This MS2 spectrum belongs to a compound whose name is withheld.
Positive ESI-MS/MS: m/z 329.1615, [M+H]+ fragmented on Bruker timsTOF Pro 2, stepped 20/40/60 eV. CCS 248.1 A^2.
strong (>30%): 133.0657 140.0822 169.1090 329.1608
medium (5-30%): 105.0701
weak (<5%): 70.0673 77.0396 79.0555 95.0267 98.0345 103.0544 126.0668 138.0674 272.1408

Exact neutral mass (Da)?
328.1535
Product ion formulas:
169.1090 C7H13N4O+, 140.0822 C6H10N3O+, 133.0657 C9H9O+
m/z 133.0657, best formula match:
C9H9O+
Which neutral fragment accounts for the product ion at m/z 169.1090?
C10H8O2
What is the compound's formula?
C17H20N4O3
Enter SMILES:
O=C(Cc1ccc2c(c1)CCO2)N1CCCC(c2nc(=O)[nH][nH]2)C1
Can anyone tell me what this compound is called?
5-{1-[2-(2,3-dihydro-1-benzofuran-5-yl)acetyl]piperidin-3-yl}-2,3-dihydro-1H-1,2,4-triazol-3-one
